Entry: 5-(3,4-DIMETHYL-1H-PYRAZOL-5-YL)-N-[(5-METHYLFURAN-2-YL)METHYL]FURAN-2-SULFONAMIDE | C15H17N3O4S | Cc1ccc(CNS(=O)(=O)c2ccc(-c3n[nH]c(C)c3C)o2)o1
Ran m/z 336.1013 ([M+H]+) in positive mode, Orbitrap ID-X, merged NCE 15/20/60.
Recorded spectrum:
**Major, above 30% of base peak** 95.049 [C6H7O+] 133.076 [C8H9N2+] 177.066 225.033 [C9H9N2O3S+] 254.059 [C10H12N3O3S+]
**Moderate, 5-30%** 149.071 [C8H9N2O+] 336.099 [C15H18N3O4S+]
**Minor, below 5%** 43.018 80.049 [C5H6N+] 83.049 [C5H7O+] 93.057 [C6H7N+] 108.044 [C6H6NO+] 121.076 [C7H9N2+] 123.055 141.066 162.079 [C9H10N2O+] 242.060 [C9H12N3O3S+]
